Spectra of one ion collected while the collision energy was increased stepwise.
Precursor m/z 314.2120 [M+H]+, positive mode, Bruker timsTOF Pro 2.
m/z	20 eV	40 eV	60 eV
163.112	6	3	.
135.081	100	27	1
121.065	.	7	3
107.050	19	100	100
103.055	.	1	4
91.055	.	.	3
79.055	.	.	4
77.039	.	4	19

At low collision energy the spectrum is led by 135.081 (C9H11O+); at high energy, 107.050 (C7H7O+) takes over.
1. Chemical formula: C20H27NO2
2. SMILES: CCOc1ccc(CNC(C)c2cccc(OC(C)C)c2)cc1
